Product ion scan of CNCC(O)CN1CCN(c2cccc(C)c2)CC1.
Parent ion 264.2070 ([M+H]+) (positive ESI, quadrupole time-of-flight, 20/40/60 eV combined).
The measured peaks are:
70.066|10 C4H8N+; 88.076|29 C4H10NO+; 91.055|18 C7H7+; 118.066|20 C8H8N+; 132.081|2 C9H10N+; 134.097|6 C9H12N+; 146.097|27 C10H12N+; 159.093|3 C10H11N2+; 173.108|2 C11H13N2+; 174.115|16 C11H14N2+; 177.139|8 C11H17N2+; 189.139|35 C12H17N2+; 203.155|3 C13H19N2+; 233.165|91 C14H21N2O+; 264.207|100 C15H26N3O+
CCS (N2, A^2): 168.0
